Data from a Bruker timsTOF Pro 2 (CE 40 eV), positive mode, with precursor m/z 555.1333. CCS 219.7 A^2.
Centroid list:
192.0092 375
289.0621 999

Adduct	[2M+Na]+
Formula	C12H14N2O3S
Smiles	C1CCN(C(=O)c2csc(C3CC3)n2)C1C(=O)O
